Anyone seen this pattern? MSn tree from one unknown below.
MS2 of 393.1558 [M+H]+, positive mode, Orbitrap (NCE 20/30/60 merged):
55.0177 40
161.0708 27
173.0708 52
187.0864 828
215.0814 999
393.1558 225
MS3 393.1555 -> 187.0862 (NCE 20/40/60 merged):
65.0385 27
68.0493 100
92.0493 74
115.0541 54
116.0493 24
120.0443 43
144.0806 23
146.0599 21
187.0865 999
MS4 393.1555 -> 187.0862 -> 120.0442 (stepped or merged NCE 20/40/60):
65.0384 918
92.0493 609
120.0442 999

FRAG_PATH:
C21H21N4O4+ -(C10H10N2O3)-> C11H11N2O+ -(C4H5N)-> C7H6NO+
Formula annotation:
C21H20N4O4
Proposed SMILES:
CN1C(=O)COc2cc(NC(=O)CCCc3nc(=O)c4ccccc4[nH]3)ccc21
